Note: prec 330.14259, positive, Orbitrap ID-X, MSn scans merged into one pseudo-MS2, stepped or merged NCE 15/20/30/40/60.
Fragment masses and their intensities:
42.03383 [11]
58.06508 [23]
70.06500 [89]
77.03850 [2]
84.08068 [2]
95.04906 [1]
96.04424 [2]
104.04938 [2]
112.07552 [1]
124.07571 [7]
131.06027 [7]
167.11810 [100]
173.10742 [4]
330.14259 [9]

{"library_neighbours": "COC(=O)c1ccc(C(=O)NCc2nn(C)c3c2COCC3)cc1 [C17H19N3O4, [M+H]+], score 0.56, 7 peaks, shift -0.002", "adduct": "[M+H]+", "formula": "C15H18F3N3O2", "fragments": "167.11810 C9H15N2O+, 70.06500 C4H8N+, 58.06508 C3H8N+", "smiles": "CN1CC(CN2CC(Oc3ccnc(C(F)(F)F)c3)C2)CC1=O"}
